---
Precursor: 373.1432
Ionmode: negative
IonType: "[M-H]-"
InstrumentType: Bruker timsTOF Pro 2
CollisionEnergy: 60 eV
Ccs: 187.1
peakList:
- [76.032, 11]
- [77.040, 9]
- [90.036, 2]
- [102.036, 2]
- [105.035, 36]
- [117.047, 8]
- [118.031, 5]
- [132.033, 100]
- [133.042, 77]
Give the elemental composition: C20H18N6O2
Which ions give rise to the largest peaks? 77.040 C6H5-, 76.032 C6H4-
Which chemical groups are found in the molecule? amide, benzene ring, pyrazole
Structure, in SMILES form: O=C(Cn1nnc2ccccc2c1=O)NCc1ccccc1Cn1cccn1
